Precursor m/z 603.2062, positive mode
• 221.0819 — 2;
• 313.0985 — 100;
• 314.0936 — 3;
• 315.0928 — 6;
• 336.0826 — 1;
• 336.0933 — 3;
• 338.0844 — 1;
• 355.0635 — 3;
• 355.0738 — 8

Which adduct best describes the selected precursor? [2M+Na]+
Molecular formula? C15H18N2O2S
Instrument: Bruker timsTOF Pro 2
CE: 20 eV
Collision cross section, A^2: 231.8
